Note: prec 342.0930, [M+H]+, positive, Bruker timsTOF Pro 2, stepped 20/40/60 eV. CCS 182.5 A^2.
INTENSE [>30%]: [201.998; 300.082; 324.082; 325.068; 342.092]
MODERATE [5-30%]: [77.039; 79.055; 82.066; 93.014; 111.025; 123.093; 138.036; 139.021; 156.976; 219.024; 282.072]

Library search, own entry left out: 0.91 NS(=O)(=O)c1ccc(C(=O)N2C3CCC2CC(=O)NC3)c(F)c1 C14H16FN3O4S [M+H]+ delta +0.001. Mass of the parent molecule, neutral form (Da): 341.0846. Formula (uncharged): C14H16FN3O4S. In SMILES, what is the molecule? NS(=O)(=O)c1ccc(C(=O)N2C3CCC2CC(=O)NC3)cc1F.
